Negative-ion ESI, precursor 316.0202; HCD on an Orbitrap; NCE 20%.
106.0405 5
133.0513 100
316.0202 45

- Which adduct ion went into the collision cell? [M-H]-
- Top-ranked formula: C13H12BrN5
- Identify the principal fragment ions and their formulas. 133.0513 C6H5N4-
- How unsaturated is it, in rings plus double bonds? 10
- Deduced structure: Cc1nnc2ccc(NCc3ccc(Br)cc3)nn12
